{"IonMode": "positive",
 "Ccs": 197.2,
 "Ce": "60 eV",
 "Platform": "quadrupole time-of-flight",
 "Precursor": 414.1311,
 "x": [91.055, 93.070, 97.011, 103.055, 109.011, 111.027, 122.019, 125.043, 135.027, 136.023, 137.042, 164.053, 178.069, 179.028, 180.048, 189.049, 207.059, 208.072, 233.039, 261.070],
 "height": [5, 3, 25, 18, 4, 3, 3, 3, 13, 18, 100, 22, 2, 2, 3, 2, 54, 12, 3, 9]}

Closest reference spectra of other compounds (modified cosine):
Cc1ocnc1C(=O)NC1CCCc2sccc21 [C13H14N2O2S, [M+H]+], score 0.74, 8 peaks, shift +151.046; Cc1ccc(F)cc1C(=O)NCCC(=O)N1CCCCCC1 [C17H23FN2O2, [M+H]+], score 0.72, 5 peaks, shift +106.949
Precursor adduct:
[M+H]+
Formula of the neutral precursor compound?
C21H23N3O2S2
Functional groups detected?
amide, thiophene, pyrimidine
Structure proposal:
CC1c2ccsc2CCN1C(=O)CCn1cnc2sc3c(c2c1=O)CCCC3
